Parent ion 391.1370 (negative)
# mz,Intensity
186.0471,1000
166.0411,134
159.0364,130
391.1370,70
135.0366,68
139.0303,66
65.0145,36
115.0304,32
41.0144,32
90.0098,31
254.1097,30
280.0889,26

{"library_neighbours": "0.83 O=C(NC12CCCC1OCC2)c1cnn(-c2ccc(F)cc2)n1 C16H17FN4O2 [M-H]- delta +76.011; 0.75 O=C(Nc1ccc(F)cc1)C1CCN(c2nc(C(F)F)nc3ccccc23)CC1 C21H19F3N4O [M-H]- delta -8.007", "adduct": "[M-H]-", "formula": "C22H18F2N4O", "fragments": "186.0471 C10H5FN3-; 166.0411 C10H4N3-; 159.0364 C9H4FN2-; 139.0303 C9H3N2-", "rdbe": "15", "name": "1-(3-cyano-6-fluoroquinolin-4-yl)-N-(4-fluorophenyl)piperidine-4-carboxamide", "smiles": "c1cc(F)cc2c(N3CCC(C(=O)Nc4ccc(F)cc4)CC3)c(C#N)cnc12", "instrument": "Orbitrap ID-X, MSn scans merged into one pseudo-MS2", "collision_energy": "stepped or merged NCE 20/30/40/60"}
